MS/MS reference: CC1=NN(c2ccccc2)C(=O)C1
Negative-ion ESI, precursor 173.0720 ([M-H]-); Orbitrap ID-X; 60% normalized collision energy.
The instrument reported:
strong (>30%): 65.998 92.050
medium (5-30%): 41.003 41.998 52.019
weak (<5%): 96.032 157.040
